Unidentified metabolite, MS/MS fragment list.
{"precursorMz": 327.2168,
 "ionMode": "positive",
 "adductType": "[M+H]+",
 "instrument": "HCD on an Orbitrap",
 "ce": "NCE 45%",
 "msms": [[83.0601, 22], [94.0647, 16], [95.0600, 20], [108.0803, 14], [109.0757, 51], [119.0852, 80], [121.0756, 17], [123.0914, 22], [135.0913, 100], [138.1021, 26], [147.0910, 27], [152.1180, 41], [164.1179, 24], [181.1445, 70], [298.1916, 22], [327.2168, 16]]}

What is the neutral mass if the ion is [M+H]+? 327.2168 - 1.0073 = 326.2095 Da.
13 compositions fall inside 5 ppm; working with C19H26N4O (-3.5 ppm; RDBE 9).
Main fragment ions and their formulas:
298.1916 C18H24N3O+, loss of CH3N
181.1445 C9H17N4+, loss of C10H10O
164.1179 C9H14N3+, loss of C10H13NO
152.1180 C8H14N3+, loss of C11H13NO
147.0910 C9H11N2+, loss of C10H16N2O
138.1021 C7H12N3+, loss of C12H15NO
135.0913 C8H11N2+, loss of C11H16N2O
119.0852 C9H11+, loss of C10H16N4O
109.0757 C6H9N2+, loss of C13H18N2O
Possible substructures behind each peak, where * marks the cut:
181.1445 *NCC1CNCC1c1cncn1C
164.1179 *CC1CNCC1c1cncn1C
152.1180 *C1CNCC1c1cncn1C
138.1021 *CNCC(*)c1cncn1C
Confirmed: CCc1cccc(CC(=O)NCC2CNCC2c2cncn2C)c1 (C19H26N4O).
